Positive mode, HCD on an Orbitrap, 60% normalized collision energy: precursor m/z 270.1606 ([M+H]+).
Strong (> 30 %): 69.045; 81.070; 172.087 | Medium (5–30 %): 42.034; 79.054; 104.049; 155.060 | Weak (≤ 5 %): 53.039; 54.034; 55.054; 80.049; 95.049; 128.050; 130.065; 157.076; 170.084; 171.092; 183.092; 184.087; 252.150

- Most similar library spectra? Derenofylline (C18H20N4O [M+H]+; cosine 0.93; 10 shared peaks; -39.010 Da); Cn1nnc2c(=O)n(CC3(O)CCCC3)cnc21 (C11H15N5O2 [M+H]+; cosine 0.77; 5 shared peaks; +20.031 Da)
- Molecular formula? C16H19N3O
- Give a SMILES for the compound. OC1CCCCC1Nc1ccnc(-c2ccccc2)n1
